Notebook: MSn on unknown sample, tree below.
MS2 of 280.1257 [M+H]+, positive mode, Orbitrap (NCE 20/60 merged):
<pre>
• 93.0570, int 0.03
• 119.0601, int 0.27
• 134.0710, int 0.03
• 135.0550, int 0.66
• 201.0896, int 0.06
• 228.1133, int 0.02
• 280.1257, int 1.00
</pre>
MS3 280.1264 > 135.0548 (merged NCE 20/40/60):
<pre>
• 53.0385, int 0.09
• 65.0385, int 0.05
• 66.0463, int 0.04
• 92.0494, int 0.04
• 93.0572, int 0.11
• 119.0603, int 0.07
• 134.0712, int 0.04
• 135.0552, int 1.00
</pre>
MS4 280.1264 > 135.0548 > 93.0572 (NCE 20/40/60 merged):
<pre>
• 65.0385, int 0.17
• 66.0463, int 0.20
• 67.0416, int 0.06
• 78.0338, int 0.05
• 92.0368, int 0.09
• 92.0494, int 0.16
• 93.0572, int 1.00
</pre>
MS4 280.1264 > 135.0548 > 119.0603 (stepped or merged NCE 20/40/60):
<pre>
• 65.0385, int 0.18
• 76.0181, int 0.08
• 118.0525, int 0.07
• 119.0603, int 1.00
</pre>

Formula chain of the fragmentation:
C14H16F2N3O+ -(C7H9F2N)-> C7H7N2O+ -(CNO)-> C6H7N+
C14H16F2N3O+ -(C7H9F2N)-> C7H7N2O+ -(O)-> C7H7N2+
formula	C14H15F2N3O
smiles	c1c(C)cncc1-c1noc(C2(C(F)F)CCCC2)n1
